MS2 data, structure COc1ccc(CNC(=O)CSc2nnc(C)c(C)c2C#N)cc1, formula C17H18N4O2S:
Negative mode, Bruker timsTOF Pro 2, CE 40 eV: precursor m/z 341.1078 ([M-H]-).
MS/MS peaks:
81.975 48 C3NS-
89.015 52
91.030 43
117.045 60 C7H5N2-
132.057 517 C7H6N3-
134.006 254 C7H4NS-
135.002 194 C6H3N2S-
146.059 662 C9H8NO-
148.051 57
151.033 39 C7H7N2S-
159.067 92
163.020 207
164.029 999 C7H6N3S-
178.044 207 C8H8N3S-
265.110 78
267.126 994
CCS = 177.7
